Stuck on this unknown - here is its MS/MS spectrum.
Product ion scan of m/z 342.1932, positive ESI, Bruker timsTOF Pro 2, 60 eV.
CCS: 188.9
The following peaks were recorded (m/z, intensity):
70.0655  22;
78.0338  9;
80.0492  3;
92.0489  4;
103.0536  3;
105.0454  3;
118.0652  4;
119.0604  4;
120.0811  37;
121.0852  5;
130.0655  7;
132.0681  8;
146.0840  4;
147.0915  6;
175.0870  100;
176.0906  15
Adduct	[M+H]+
Neutral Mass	341.1852
Precursor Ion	C18H24N5O2+
Fragments	175.0870 C10H11N2O+; 78.0338 C5H4N+; 70.0655 C4H8N+
Diagnostic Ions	70.0655 = pyrrolinium (proline/pyrrolidine immonium)
Formula	C18H23N5O2
Rdbe	10
Groups	amide, methoxy, aniline nitrogen, pyridine, pyrrolidine, imidazole
Smiles	COC1CC(c2ncc[nH]2)N(C(=O)c2ccc(N3CCCC3)nc2)C1
